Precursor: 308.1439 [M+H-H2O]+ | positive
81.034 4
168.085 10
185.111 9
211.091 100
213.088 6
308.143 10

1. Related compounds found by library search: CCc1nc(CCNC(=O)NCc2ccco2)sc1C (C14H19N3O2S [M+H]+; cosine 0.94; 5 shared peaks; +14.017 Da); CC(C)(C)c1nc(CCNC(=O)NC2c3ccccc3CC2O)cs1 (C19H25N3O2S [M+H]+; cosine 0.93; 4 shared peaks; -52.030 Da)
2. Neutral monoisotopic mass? 325.1460
3. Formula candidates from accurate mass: C23H19NO (+1.6 ppm), C15H23N3O3S (+3.6 ppm), C13H20FN7S (-4.0 ppm), C18H19F4N (+5.6 ppm); 36 CHNOPSFCl formulas within 10 ppm
4. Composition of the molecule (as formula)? C15H23N3O3S
5. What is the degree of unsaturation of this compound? 6
6. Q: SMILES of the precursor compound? COCc1nc(C(=O)N2CC(C)C(N3CCOCC3)C2)cs1
7. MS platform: Bruker timsTOF Pro 2
8. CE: 20 eV
9. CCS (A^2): 172.8
